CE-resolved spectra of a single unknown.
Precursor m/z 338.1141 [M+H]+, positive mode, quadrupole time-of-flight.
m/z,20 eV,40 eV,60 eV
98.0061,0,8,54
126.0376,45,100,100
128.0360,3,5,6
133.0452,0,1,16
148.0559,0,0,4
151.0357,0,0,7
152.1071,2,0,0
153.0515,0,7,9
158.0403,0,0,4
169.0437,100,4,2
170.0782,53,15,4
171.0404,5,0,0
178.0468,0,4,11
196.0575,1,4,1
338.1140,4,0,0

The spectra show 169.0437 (C7H9N2OS+) as the strongest signal at low energy, with 126.0376 (C6H8NS+) taking its place at high energy.
- Main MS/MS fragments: 178.0468 C10H6F2N+, 170.0782 C9H10F2N+, 169.0437 C7H9N2OS+, 133.0452 C9H6F+, 126.0376 C6H8NS+, 98.0061 C4H4NS+
- Give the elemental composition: C16H17F2N3OS
- Which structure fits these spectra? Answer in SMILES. CCC(NC(=O)N1CCc2c(F)ccc(F)c2C1)c1nccs1
- What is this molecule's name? 5,8-difluoro-N-[1-(1,3-thiazol-2-yl)propyl]-1,2,3,4-tetrahydroisoquinoline-2-carboxamide
